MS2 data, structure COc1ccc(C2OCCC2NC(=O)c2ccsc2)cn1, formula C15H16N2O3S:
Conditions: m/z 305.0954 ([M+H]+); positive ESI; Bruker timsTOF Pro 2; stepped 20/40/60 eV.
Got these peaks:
82.996: 64 | 110.990: 999 | 122.025: 40 | 138.056: 29 | 140.072: 34 | 160.077: 49 | 163.063: 21 | 177.103: 213 | 178.091: 117 | 196.043: 29 | 287.086: 58 | 305.096: 548
Collision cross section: 172.1
